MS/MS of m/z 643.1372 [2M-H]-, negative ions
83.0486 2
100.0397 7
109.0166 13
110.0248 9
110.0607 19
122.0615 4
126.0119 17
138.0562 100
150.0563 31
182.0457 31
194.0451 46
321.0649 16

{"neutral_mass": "322.0720", "formula": "C15H15ClN2O4", "fragments": "194.0451 C9H8NO4-, 182.0457 C8H8NO4-, 138.0562 C7H8NO2-", "rdbe": "9", "smiles": "O=C(NC1(C(=O)O)CC1)C1CC(=O)N(c2ccc(Cl)cc2)C1", "instrument": "Bruker timsTOF Pro 2", "collision_energy": "60 eV", "ccs": "244.8"}
